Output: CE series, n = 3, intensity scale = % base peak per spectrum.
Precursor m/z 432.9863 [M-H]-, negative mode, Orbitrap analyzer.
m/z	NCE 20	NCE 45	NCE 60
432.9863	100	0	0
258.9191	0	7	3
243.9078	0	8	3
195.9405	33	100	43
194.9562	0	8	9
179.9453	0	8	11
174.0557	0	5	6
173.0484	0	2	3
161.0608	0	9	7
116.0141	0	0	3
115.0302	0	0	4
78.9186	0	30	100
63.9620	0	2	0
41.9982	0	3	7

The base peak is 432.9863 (C18H14BrN2O4S-) when the collision energy is low and 78.9186 (Br-) when it is high.
Fragments: 179.9453 C7H3BrN-, 78.9186 Br-
Formula: C18H15BrN2O4S
Smiles: COc1cccc(C2(C(=O)NS(=O)(=O)c3cc(Br)cc(C#N)c3)CC2)c1
